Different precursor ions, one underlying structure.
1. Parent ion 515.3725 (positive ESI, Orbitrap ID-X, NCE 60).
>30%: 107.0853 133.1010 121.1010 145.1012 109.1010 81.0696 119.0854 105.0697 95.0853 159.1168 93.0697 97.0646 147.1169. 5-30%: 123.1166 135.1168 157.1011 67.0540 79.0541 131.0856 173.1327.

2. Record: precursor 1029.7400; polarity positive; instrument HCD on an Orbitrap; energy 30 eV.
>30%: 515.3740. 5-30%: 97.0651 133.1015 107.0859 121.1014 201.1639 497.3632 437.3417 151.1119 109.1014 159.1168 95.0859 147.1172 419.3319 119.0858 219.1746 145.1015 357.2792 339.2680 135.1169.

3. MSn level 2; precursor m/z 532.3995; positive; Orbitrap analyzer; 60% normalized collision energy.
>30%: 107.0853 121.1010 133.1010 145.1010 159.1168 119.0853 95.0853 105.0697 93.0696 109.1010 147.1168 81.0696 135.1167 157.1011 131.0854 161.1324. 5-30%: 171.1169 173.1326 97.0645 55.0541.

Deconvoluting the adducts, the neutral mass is 514.3652 from 515.3725 as [M+H]+; 514.3664 from 1029.7400 as [2M+H]+; 514.3657 from 532.3995 as [M+NH4]+.
1. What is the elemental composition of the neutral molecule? C32H50O5
2. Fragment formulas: from the [M+NH4]+ precursor, 159.1168 C12H15+; 145.1010 C11H13+; 133.1010 C10H13+; 121.1010 C9H13+; 107.0853 C8H11+
3. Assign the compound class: Lipids and lipid-like molecules > Prenol lipids > Triterpenoids
4. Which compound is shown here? Alisol B 23-acetate
5. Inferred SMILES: CC(=O)OC(CC(C)C1=C2CC(O)C3C4(C)CCC(=O)C(C)(C)C4CCC3(C)C2(C)CC1)C1OC1(C)C
